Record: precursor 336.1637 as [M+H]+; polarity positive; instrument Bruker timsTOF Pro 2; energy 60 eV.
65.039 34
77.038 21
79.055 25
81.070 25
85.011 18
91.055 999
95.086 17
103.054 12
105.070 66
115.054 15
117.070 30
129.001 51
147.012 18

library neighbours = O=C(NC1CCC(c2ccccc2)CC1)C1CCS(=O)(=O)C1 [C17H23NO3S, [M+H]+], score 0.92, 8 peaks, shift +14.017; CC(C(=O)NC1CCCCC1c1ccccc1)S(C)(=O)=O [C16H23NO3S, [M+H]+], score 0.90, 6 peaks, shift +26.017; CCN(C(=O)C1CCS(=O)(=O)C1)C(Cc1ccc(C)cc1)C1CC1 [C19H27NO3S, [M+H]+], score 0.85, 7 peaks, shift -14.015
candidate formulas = C18H25NO3S (+2.7 ppm), C16H27F2NS2 (+3.4 ppm), C15H27Cl2N3O (+9.9 ppm); 34 CHNOPSFCl formulas within 10 ppm
formula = C18H25NO3S
precursor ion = C18H26NO3S+
diagnostic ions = 91.055 = benzyl/tropylium; 77.038 = phenyl
smiles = C1(C(=O)NC2CCCCC2Cc2ccccc2)CCS(=O)(=O)C1
